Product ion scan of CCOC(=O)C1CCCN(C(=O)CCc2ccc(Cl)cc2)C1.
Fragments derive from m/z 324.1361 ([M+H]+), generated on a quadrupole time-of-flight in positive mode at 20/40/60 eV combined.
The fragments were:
77.039,6 C6H5+
84.081,89 C5H10N+
101.060,10 C5H9O2+
103.055,22 C8H7+
112.076,77 C6H10NO+
125.016,49 C7H6Cl+
129.091,7 C7H13O2+
139.031,28 C8H8Cl+
158.118,100 C8H16NO2+
250.100,20 C14H17ClNO+
278.094,37 C15H17ClNO2+
324.136,65 C17H23ClNO3+
Ion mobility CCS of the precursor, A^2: 166.7
